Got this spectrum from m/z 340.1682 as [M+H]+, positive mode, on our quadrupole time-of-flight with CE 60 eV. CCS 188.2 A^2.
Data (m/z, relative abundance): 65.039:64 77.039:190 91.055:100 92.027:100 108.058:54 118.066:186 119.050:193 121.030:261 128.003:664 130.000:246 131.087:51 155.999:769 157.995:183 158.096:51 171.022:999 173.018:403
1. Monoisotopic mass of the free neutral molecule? 339.1601
2. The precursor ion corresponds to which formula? C18H27ClNO3+
3. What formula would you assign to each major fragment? 171.022 C8H8ClO2+; 155.999 C7H5ClO2+; 128.003 C6H5ClO+; 121.030 C7H5O2+; 119.050 C8H7O+; 91.055 C7H7+; 77.039 C6H5+; 65.039 C5H5+
4. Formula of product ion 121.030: C7H5O2+
5. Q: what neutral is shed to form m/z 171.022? C10H19NO
6. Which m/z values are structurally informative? 91.055 = benzyl/tropylium, 77.039 = phenyl
7. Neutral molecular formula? C18H26ClNO3
8. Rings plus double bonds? 6
9. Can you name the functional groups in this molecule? methoxy; tertiary amine; benzene ring; aryl chloride
10. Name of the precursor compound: 1-[(3-chloro-5-methoxy-4-propoxyphenyl)methyl]-3-(oxolan-3-yl)azetidine
11. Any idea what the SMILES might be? CCCOc1c(Cl)cc(CN2CC(C3CCOC3)C2)cc1OC
